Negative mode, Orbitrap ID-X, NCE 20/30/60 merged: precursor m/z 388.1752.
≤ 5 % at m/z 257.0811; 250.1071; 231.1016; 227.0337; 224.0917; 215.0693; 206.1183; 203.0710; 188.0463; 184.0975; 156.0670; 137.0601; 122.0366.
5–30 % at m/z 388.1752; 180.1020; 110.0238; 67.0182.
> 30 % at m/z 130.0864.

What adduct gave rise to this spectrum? [M-H]-. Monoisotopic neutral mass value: 389.1838. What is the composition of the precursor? C21H26NO6-. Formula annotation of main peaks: 257.0811 C15H13O4-, 130.0864 C6H12NO2-, 110.0238 C5H4NO2-. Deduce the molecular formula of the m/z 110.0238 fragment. C5H4NO2-. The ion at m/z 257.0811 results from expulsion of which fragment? C6H13NO2. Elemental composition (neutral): C21H27NO6. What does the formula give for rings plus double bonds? 9. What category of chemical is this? Carboxylic acids and derivatives / Amino acids, peptides, and analogues. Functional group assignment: carboxylic acid, amide, methoxy, benzene ring. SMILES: COc1ccc2c(C)c(CCC(=O)NC(CC(C)C)C(=O)O)c(=O)oc2c1C. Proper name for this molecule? EiM07-28543.
